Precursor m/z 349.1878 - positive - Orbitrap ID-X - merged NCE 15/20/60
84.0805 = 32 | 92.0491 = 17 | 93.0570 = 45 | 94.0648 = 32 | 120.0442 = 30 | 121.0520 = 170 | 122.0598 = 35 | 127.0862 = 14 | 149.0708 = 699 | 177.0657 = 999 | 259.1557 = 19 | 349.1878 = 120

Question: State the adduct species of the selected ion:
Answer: [M+H]+
Question: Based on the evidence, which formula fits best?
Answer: C17H24N4O4
Question: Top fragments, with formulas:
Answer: 177.0657 C9H9N2O2+; 149.0708 C8H9N2O+; 93.0570 C6H7N+
Question: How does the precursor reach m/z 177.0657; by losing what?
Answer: C8H16N2O2
Question: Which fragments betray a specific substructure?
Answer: 84.0805 = tetrahydropyridinium (piperidine type)
Question: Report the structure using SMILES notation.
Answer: CCOC(=O)N1CCC(NC(=O)Cn2nc(C3CC3)ccc2=O)CC1
